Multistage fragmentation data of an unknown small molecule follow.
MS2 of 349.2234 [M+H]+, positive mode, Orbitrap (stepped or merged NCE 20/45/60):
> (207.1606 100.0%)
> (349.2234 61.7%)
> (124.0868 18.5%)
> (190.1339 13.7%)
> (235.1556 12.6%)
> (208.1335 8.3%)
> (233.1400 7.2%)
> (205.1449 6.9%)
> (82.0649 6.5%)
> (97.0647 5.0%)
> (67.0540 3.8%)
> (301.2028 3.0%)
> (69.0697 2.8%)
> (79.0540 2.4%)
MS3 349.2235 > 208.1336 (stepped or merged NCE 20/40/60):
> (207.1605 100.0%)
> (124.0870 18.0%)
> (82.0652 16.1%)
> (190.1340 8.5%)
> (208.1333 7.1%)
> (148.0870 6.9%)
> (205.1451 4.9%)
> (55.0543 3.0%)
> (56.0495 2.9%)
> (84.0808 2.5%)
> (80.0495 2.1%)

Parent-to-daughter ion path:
C18H29N4O3+ -(C6H11N3O)-> C12H18NO2+
- Molecular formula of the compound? C18H28N4O3
- Elucidated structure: O=C(C(O)C1CCOCC1)N1CCC(c2nnc3n2CCCC3)CC1
- Name: 2-hydroxy-2-(oxan-4-yl)-1-(4-{5H,6H,7H,8H-[1,2,4]triazolo[4,3-a]pyridin-3-yl}piperidin-1-yl)ethan-1-one
